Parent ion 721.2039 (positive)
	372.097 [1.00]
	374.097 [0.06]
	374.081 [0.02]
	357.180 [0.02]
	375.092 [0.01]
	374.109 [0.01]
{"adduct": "[2M+Na]+", "formula": "C14H18F3N3O2S", "rdbe": "6", "instrument": "Bruker timsTOF Pro 2", "collision_energy": "40 eV", "ccs": "259.8"}
